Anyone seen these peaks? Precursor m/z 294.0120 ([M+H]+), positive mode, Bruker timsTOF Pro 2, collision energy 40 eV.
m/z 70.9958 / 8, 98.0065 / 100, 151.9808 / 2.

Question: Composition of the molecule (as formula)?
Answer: C10H7N5O2S2
Question: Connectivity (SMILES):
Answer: O=C(OCc1cncs1)c1sccc1-n1cnnn1
